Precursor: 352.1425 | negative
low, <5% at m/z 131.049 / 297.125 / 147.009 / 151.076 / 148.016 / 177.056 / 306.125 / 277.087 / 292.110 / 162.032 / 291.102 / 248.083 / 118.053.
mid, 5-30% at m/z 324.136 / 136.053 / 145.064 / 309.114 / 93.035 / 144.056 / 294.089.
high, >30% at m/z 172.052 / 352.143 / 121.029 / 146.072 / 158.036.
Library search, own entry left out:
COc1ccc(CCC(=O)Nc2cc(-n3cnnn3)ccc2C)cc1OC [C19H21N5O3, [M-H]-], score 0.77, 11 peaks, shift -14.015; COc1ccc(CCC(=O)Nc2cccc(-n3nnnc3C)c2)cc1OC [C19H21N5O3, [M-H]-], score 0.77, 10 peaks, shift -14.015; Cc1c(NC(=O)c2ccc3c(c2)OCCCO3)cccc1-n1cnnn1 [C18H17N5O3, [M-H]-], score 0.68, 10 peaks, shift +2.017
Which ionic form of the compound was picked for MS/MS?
[M-H]-
Calc. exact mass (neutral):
353.1488
Neutral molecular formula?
C18H19N5O3
Major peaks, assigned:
151.076 C9H11O2-, 144.056 C8H6N3-, 121.029 C7H5O2-, 93.035 C6H5O-
Propose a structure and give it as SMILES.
COc1ccc(OC)c(CC(=O)Nc2ccc(C)c(-n3cnnn3)c2)c1
Instrument:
Bruker timsTOF Pro 2
Collision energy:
stepped 20/40/60 eV
Collision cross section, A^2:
188.9
